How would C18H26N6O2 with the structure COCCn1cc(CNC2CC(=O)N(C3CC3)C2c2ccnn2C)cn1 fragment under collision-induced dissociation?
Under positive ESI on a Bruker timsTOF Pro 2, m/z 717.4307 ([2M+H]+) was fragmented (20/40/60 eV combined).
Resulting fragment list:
359.219; 1000 | 139.087; 189 | 260.149; 71 | 183.135; 56 | 153.068; 47 | 215.091; 43 | 137.072; 40 | 241.109; 37 | 201.113; 28 | 150.101; 27 | 233.141; 26 | 274.166; 20
